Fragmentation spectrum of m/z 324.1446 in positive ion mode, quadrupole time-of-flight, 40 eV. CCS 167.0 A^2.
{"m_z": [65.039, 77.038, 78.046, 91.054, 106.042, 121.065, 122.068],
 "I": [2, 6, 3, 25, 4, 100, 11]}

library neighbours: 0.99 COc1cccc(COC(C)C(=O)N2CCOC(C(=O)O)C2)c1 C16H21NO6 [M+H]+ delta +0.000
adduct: [M+H]+
neutral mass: 323.1369
candidate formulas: C16H21NO6 (+1.3 ppm), C17H17N5O2 (-2.8 ppm), C12H22F5NOS (+9.6 ppm); 35 CHNOPSFCl formulas within 10 ppm
formula: C16H21NO6
fragments: 121.065 C8H9O+; 106.042 C7H6O+; 91.054 C7H7+; 78.046 C6H6+; 77.038 C6H5+
rdbe: 7
smiles: COc1cccc(COC(C)C(=O)N2CCOCC2C(=O)O)c1
